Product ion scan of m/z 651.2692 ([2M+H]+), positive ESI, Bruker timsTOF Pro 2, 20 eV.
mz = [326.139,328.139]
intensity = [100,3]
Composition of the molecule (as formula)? C19H19NO4
